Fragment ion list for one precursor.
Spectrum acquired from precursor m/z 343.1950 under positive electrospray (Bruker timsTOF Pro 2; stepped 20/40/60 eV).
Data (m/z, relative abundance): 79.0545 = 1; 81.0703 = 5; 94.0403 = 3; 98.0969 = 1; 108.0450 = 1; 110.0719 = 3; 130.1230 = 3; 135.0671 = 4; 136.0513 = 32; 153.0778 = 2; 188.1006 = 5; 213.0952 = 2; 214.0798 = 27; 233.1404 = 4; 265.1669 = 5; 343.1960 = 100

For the [M+H]+ case the neutral comes to 343.1950 - 1.0073 = 342.1877 Da.
Elemental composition C16H24F2N4O2 (+2.9 ppm, RDBE 6), picked from 37 formulas within 10 ppm.
Key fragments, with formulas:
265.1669 C13H21N4O2+, loss of C3H4F2
214.0798 C9H10F2N3O+, loss of C7H15NO
188.1006 C8H12F2N3+, loss of C8H13NO2
130.1230 C7H16NO+, loss of C9H9F2N3O
94.0403 C4H4N3+, loss of C12H21F2NO2
81.0703 C6H9+, loss of C10H16F2N4O2
Substructure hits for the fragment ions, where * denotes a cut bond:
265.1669 *C(C)Nc1c(C(=O)NC2CCC(OC)CC2)cnn1*
214.0798 *C(=O)c1cnn2c1NC(C)CC2C(F)F
188.1006 *c1cnn2c1NC(C)CC2C(F)F
130.1230 *NC1CCC(OC)CC1
Result: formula C16H24F2N4O2, SMILES C1CC(OC)CCC1NC(=O)c1cnn2c1NC(C)CC2C(F)F
